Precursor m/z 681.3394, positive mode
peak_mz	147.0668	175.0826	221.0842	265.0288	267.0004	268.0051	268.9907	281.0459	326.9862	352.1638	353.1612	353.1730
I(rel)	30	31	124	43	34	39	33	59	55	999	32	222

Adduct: [2M+Na]+
Formula: C18H23N3O3
Instrument: Bruker timsTOF Pro 2
Collision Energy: 60 eV
Ccs: 241.6
